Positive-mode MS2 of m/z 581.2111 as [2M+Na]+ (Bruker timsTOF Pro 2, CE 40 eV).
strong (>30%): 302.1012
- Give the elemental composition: C14H17NO5
- Tentative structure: COc1ccccc1OCC(=O)N1CCCC1C(=O)O
